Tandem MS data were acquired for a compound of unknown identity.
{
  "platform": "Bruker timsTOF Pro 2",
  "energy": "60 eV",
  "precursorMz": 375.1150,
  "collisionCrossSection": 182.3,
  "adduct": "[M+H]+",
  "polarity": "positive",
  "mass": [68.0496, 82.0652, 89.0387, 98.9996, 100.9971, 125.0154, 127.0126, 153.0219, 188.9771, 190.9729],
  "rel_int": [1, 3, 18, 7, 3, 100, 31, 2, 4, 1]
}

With [M+H]+ as the ion type, we get M = 375.1150 - 1.0073 = 374.1077.
Formula: C16H23ClN2O4S, +2.7 ppm, RDBE 6 (one of 139 candidates at 10 ppm).
Here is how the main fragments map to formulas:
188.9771 C7H6ClO2S+, loss of C9H18N2O2
125.0154 C7H6Cl+, loss of C9H18N2O4S; chlorobenzyl
89.0387 C7H5+, loss of C9H19ClN2O4S
Correct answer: CCN(CC(=O)O)C1CCN(S(=O)(=O)c2cccc(C)c2Cl)CC1 with formula C16H23ClN2O4S
